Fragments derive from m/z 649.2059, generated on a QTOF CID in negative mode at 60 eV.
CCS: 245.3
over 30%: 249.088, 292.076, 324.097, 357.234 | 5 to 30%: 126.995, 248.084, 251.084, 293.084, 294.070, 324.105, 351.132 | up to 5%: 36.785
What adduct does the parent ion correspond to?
[2M-H]-
Write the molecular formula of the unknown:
C16H20ClNO4
Looking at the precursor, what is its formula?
C32H39Cl2N2O8-
Main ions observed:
248.084 C14H15ClNO-, 126.995 C6H4ClO-
Proposed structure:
COc1cc(Cl)ccc1C(=O)N1CCCC(CCC(=O)O)C1
